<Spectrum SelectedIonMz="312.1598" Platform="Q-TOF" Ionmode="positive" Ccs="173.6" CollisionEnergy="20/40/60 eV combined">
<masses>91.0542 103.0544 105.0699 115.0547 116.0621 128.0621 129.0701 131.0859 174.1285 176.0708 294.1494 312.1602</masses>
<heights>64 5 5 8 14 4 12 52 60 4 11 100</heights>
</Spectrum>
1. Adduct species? [M+H]+
2. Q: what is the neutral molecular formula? C19H21NO3
3. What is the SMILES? O=C(O)c1ccccc1OCCN1CCC(c2ccccc2)C1
